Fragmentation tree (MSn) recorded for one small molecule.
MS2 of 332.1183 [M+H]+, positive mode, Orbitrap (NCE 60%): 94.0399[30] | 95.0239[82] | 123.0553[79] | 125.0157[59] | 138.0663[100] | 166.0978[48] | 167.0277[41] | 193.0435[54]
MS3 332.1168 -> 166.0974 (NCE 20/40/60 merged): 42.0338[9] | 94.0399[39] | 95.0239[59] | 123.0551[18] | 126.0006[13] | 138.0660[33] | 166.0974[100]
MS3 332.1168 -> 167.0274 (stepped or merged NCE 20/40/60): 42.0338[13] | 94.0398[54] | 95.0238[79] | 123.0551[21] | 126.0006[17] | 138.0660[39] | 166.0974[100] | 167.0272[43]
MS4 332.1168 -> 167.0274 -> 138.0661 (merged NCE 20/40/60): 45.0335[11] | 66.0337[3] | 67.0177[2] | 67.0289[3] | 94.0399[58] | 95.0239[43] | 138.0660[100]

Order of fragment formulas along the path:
C15H18N5O2S+ -(C7H6N2OS)-> C8H12N3O+
C15H18N5O2S+ -(C8H11N3O)-> C7H7N2OS+
Formula	C15H17N5O2S
Smiles	CCn1nccc1C(=O)NCCn1c(C)nc2sccc2c1=O
